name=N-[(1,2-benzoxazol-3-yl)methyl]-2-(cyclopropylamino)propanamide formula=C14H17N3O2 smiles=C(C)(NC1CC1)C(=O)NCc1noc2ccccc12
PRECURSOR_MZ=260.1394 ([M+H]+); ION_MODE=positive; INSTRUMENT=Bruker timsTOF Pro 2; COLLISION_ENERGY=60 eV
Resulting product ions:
Major (over 30%): 84.0813, 77.0392, 102.0343. Moderate (5 to 30%): 104.0499, 132.0452, 120.0447, 130.0407, 75.0246, 78.0348. Minor (up to 5%): 70.0660, 69.0582, 105.0700, 105.0339, 67.0546, 68.0498, 65.0400, 89.0390, 103.0541, 134.0623.
